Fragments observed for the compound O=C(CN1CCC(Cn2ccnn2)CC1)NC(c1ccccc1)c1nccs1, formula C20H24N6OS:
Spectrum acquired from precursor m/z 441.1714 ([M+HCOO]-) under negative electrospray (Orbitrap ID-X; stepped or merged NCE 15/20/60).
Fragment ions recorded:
dominant, > 30 %: [395.1662,44.9977,83.9908]
intermediate, 5–30 %: [50.0031,68.0249]
